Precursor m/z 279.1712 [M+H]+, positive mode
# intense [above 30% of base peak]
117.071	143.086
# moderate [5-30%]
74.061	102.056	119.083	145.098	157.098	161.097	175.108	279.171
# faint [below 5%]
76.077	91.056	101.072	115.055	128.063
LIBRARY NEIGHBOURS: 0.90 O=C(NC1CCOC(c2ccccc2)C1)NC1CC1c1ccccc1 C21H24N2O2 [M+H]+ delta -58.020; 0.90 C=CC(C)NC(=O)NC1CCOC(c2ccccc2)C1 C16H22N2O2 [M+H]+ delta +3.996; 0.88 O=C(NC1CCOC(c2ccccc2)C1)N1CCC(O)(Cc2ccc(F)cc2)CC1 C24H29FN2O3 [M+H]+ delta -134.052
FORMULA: C15H22N2O3
PRECURSOR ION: C15H23N2O3+
GROUPS: alcohol, urea, benzene ring
SMILES: CN(CCO)C(=O)NC1CCOC(c2ccccc2)C1
INSTRUMENT: Bruker timsTOF Pro 2
COLLISION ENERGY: 20 eV
CCS: 167.3
